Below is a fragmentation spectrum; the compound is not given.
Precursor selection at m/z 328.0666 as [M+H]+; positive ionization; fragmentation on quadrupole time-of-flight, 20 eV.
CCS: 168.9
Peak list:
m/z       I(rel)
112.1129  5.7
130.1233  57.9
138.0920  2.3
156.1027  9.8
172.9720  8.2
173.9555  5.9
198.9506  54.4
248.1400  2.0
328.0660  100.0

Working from [M+H]+: M = 328.0666 - 1.0073 = 327.0593 Da.
The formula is C13H18BrN3O2 (+3.3 ppm, RDBE 6).
Proposed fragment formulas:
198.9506 C6H4BrN2O+, loss of C7H15NO
172.9720 C5H6BrN2+, loss of C8H13NO2
156.1027 C8H14NO2+, loss of C5H5BrN2
130.1233 C7H16NO+, loss of C6H3BrN2O
112.1129 C7H14N+, loss of C6H5BrN2O2
Explained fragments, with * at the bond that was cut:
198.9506 *C(=O)Nc1ccncc1Br
172.9720 *Nc1ccncc1Br
156.1027 *C(=O)N1CCCC(CO)CC1
130.1233 *N1CCCC(CO)CC1
Answer: C13H18BrN3O2, O=C(Nc1ccncc1Br)N1CCCC(CO)CC1
